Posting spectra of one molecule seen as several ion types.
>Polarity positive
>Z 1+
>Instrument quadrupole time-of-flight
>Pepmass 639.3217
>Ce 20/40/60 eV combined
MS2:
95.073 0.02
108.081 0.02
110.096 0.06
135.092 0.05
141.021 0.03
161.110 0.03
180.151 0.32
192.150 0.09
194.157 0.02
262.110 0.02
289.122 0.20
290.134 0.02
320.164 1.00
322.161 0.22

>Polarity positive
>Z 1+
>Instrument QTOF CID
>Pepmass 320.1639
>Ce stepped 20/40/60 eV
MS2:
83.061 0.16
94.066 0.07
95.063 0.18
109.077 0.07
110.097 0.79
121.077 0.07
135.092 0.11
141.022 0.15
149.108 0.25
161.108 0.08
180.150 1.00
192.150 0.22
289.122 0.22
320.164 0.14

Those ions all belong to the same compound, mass 319.1572 from 639.3217 as [2M+H]+, 319.1566 from 320.1639 as [M+H]+.
formula	C16H22ClN5
fragments	from the [M+H]+ precursor, 289.122 C15H18ClN4+; 192.150 C11H18N3+; 180.150 C10H18N3+; 149.108 C9H13N2+; 110.097 C7H12N+
smiles	c1(Cl)ccc(NCC2CCCN(C)C2c2cncn2C)nc1
